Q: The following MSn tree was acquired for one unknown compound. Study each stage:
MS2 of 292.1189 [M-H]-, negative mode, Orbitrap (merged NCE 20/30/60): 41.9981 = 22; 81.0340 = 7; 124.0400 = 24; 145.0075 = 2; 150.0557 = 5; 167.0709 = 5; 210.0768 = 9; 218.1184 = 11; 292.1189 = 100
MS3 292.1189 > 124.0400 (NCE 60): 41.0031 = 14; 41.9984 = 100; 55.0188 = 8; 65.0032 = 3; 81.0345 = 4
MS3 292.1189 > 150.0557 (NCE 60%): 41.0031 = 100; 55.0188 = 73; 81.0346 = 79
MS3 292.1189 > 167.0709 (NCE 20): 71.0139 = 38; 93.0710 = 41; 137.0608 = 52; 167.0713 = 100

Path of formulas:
C15H18NO5- -(C9H12O3)-> C6H6NO2-
C15H18NO5- -(C7H10O3)-> C8H8NO2-
C15H18NO5- -(C6H7NO2)-> C9H11O3-
FORMULA	C15H19NO5
SMILES	Cc1coc(C(=O)NC2CCOC3(C2)CC(C(=O)O)C3)c1
